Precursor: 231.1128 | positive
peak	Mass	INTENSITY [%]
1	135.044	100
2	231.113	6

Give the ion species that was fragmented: [M+H]+. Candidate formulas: C13H14N2O2 (0.0 ppm), C5H16ClFN6O (-1.3 ppm), C10H18ClF3 (+2.7 ppm), C10H15FN2O3 (-5.0 ppm); 7 CHNOPSFCl formulas within 5 ppm. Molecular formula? C13H14N2O2. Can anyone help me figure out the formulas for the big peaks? 135.044 C8H7O2+. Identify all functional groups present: carboxylic acid; benzene ring; pyrazole. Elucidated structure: Cc1cc(C)n(Cc2cccc(C(=O)O)c2)n1. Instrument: Orbitrap ID-X. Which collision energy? 30% (normalized).
